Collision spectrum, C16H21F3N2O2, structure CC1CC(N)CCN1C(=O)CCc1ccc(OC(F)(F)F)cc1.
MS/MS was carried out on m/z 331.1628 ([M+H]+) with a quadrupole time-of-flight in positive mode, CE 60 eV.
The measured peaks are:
s 30-100% | 98.097 [C6H12N+], 103.054 [C8H7+], 175.038 [C8H6F3O+]
m 5-30% | 68.995 [CF3+], 77.039 [C6H5+], 109.045, 189.050
w 0-5% | 69.069 [C5H9+], 77.042, 81.069 [C6H9+], 123.058, 163.016
Collision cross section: 170.2
